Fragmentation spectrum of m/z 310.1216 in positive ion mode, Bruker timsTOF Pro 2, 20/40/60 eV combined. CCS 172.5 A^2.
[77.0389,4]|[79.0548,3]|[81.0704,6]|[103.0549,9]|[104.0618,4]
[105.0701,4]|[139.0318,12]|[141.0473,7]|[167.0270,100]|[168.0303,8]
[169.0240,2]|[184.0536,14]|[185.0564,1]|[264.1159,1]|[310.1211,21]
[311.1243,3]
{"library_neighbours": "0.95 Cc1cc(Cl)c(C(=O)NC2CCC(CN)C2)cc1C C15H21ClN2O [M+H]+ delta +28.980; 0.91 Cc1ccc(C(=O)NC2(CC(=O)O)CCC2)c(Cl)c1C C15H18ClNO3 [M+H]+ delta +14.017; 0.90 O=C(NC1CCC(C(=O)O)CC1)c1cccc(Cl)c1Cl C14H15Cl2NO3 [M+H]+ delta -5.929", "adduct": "[M+H]+", "neutral_mass": "309.1132", "formula": "C16H20ClNO3", "fragments": "184.0536 C9H11ClNO+, 167.0270 C9H8ClO+, 141.0473 C8H10Cl+, 139.0318 C8H8Cl+, 103.0549 C8H7+", "smiles": "Cc1cc(Cl)c(C(=O)NC2CCC(C(=O)O)CC2)cc1C", "name": "4-(2-chloro-4,5-dimethylbenzamido)cyclohexane-1-carboxylic acid"}
